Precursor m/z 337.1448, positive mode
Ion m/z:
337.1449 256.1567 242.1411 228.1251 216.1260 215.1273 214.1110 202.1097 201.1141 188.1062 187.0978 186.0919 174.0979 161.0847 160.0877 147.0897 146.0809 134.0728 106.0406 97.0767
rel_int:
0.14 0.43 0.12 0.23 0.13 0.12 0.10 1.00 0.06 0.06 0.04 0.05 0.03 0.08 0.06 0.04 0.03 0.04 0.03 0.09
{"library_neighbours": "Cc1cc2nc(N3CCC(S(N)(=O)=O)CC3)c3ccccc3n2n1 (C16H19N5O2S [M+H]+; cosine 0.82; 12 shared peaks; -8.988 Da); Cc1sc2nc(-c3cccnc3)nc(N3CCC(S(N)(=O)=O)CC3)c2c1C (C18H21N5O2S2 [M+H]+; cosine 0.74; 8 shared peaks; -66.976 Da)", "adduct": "[M+H]+", "candidate_formulas": "C14H20N6O2S (+2.0 ppm), C19H17FN4O (-3.3 ppm), C18H22ClFN2O (-8.8 ppm); 63 CHNOPSFCl formulas within 10 ppm", "formula": "C14H20N6O2S", "smiles": "Cc1cc(C)n(-c2ccc(N3CCC(S(N)(=O)=O)CC3)nn2)n1", "instrument": "Bruker timsTOF Pro 2", "collision_energy": "40 eV", "ccs": "181.9"}
